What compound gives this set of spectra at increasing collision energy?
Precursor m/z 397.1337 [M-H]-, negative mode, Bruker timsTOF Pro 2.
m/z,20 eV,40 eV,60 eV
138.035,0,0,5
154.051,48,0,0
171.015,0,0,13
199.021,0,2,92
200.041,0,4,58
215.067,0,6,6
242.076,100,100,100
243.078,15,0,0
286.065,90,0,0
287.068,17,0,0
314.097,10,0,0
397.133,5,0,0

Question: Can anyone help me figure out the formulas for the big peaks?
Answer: 286.065 C14H12N3O2S-; 242.076 C13H12N3S-; 154.051 C7H8NO3-
Question: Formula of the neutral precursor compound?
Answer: C20H22N4O3S
Question: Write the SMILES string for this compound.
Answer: C=CCNC(=O)C(C)OC(=O)c1cc(-c2cccs2)nc2c1cnn2C(C)C
